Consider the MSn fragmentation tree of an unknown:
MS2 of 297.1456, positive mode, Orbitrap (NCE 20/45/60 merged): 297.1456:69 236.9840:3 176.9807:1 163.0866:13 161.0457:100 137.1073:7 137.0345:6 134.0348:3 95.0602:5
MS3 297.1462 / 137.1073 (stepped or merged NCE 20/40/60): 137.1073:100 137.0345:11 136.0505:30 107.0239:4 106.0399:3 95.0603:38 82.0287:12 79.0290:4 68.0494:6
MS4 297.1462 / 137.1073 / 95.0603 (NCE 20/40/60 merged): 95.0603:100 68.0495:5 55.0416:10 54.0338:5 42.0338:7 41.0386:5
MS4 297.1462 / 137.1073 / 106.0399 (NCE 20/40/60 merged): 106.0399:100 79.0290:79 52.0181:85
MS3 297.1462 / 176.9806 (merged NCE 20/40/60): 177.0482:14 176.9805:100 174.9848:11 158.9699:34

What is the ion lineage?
C15H17N6O+, minus C7H4N4O gives C8H13N2+, minus C3H6 gives C5H7N2+
Adduct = [M+H]+
Formula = C15H16N6O
Smiles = Cn1nc2c(c1C(=O)Nc1ccc3ncnn3c1)CCCC2
